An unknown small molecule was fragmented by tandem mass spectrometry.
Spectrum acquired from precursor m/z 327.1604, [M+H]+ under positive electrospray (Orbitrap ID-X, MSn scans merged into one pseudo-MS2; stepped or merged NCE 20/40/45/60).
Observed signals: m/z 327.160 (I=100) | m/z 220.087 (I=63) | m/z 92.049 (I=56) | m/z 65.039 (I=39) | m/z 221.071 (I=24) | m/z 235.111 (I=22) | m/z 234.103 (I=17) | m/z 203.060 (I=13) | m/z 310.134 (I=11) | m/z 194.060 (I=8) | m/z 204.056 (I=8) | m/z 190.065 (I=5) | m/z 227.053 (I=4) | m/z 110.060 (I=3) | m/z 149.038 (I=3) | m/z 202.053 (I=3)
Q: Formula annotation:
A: C21H18N4
Q: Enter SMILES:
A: Cc1ccc2nc(NCc3cccnc3)nc(-c3ccccc3)c2c1
